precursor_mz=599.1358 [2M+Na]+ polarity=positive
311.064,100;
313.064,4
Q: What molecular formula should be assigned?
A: C12H14F2N2O2S
Q: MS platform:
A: Bruker timsTOF Pro 2
Q: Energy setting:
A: 20 eV
Q: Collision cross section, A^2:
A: 227.4
